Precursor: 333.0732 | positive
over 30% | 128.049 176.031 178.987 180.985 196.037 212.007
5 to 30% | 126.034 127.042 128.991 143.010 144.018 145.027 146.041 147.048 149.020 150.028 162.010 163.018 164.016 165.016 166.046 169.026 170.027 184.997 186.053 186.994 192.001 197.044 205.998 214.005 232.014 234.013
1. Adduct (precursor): [M+H]+
2. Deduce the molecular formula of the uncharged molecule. C13H12ClF3N4O
3. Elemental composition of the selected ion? C13H13ClF3N4O+
4. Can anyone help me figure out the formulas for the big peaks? 178.987 C7H3ClF3+; 143.010 C7H2F3+
5. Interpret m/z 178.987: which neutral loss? C6H10N4O
6. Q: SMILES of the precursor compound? CC(=O)N(C)Cc1cn(-c2cc(C(F)(F)F)ccc2Cl)nn1
7. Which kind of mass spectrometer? Bruker timsTOF Pro 2
8. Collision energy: 60 eV
9. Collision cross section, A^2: 170.9
